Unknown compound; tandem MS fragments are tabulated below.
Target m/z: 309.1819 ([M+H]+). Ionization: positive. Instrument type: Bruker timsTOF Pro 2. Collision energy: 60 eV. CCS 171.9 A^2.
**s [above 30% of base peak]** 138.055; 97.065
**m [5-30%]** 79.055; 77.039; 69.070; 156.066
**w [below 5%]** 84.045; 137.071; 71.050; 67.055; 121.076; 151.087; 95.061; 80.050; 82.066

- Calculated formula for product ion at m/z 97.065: C6H9O+
- Formula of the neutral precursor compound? C16H24N2O4
- RDBE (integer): 6
- Functional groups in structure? amide, morpholine
- Which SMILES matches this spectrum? CCCc1cc(C(=O)N2CC(C)OC3(CCCOC3)C2)no1
